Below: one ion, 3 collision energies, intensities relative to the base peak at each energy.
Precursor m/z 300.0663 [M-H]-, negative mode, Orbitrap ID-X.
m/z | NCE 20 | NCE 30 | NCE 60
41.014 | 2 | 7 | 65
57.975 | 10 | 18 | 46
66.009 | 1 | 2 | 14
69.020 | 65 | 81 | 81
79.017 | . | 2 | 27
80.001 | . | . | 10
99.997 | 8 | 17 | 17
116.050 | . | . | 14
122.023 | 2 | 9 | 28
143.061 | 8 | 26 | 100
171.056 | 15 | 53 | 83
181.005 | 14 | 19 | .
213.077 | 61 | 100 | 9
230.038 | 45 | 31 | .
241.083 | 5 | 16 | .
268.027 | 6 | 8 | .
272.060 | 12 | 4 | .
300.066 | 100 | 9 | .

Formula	C12H11N7OS
Smiles	O=C(Nc1nncs1)C(Cc1ccccc1)n1cnnn1
